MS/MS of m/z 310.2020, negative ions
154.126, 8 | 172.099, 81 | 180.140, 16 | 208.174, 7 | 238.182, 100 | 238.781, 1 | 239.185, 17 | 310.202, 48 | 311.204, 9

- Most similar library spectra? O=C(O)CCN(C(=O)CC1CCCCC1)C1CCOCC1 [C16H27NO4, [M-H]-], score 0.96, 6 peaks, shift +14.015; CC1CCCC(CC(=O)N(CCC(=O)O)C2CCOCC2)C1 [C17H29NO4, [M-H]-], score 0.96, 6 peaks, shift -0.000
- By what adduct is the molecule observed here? [M-H]-
- Formula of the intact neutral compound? C17H29NO4
- Groups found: carboxylic acid; amide
- In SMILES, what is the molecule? O=C(O)CCN(C(=O)CC1CCCCCC1)C1CCOCC1
- So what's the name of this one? 3-[2-cycloheptyl-N-(oxan-4-yl)acetamido]propanoic acid
- Instrument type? Bruker timsTOF Pro 2
- Which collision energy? 20/40/60 eV combined
- Collision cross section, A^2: 192.8
